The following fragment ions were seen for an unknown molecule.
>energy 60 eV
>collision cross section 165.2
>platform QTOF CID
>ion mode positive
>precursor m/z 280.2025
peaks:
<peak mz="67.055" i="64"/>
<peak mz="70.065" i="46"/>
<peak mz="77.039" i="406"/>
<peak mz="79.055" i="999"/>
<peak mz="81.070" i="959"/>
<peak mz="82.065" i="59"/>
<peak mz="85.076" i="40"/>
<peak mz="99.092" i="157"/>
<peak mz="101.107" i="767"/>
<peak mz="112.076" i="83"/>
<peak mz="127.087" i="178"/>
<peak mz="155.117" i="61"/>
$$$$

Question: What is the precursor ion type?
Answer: [M+H]+
Question: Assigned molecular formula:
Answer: C15H25N3O2
Question: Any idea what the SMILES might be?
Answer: CN1CCN(C(=O)CCNC(=O)C2CC2C2CC2)CC1
